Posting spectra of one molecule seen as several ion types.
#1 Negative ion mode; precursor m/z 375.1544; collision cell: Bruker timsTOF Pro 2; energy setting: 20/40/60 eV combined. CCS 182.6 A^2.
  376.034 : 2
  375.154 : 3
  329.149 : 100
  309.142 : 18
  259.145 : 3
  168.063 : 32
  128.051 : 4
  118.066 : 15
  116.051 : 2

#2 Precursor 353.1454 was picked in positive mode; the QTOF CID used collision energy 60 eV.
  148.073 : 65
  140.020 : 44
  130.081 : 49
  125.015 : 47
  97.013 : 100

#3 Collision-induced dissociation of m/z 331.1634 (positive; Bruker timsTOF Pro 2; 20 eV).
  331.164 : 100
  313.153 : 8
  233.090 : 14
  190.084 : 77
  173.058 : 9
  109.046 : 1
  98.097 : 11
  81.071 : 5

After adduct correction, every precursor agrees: 330.1562 from 375.1544 as [M+HCOO]-, 330.1562 from 353.1454 as [M+Na]+, 330.1561 from 331.1634 as [M+H]+.
What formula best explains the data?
C16H21F3N2O2
What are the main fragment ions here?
from the [M+HCOO]- precursor, 329.149 C16H20F3N2O2-; 309.142 C16H19F2N2O2-; 168.063 C9H8F2N-; 128.051 C9H6N-; 118.066 C8H8N-
Canonical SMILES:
c1(CC(NC(=O)NC2CCC(O)CC2)C(F)(F)F)ccccc1
